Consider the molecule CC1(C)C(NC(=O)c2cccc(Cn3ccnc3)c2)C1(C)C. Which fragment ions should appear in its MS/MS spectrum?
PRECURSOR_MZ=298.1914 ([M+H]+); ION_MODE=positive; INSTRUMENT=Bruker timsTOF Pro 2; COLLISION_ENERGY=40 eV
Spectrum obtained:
91.0550/64.6 [C7H7+] 106.0661/15.9 [C7H8N+] 115.0551/16.2 118.0422/28.9 118.0663/13.2 [C8H8N+] 119.0498/36.5 [C8H7O+] 129.0706/15.9 131.0866/100.0 134.0608/48.7 [C8H8NO+] 145.0658/22.2 146.0615/30.4 [C9H8NO+] 159.0815/95.0 [C11H11O+] 185.0722/70.9 [C11H9N2O+]
